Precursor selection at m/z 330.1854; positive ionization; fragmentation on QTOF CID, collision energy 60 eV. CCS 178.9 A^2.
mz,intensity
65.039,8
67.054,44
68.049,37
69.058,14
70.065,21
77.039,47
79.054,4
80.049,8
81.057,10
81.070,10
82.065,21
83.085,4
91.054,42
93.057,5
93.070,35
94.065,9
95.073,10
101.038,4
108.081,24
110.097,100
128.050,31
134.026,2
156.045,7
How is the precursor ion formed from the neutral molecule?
[M+H]+
Formula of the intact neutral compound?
C15H27N3O3S
Elucidated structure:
CC(C)NS(=O)(=O)C1CCN(C(=O)C2CCC(C3CC3)N2)C1
